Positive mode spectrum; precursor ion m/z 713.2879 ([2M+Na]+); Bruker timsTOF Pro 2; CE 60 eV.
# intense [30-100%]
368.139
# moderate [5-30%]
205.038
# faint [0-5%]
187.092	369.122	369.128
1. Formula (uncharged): C18H20FN3O3
2. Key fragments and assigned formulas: 368.139 C18H20FN3NaO3+
3. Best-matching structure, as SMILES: Fc1c(OC)ccnc1CNC(=O)N1CCC(Oc2ccccc2)C1
